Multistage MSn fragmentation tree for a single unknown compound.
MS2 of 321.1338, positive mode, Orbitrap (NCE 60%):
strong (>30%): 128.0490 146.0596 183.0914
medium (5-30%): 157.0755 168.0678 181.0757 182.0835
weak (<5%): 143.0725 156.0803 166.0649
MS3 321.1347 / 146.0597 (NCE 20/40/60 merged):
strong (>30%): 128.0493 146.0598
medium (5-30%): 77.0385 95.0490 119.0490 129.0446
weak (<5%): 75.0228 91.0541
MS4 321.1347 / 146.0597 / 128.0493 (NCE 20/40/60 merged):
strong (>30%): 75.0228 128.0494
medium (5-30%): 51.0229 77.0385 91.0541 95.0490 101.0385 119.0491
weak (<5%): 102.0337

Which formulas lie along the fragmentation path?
C18H17N4O2+, minus C9H9N3O gives C9H8NO+, minus H2O gives C9H6N+
1. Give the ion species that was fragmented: [M+H]+
2. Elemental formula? C18H16N4O2
3. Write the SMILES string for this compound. NC(=O)c1cc(OC2CN(c3ccc4ccccc4n3)C2)ccn1
